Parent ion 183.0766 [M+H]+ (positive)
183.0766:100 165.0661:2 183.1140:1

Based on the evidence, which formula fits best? C8H10N2O3
What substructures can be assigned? carboxylic acid
Which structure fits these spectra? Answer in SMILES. O=c1c(C(=O)O)c(C)c(C)nn1C
What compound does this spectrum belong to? 2,5,6-trimethyl-3-oxo-2,3-dihydropyridazine-4-carboxylic acid
Instrument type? Orbitrap ID-X
Energy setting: NCE 15
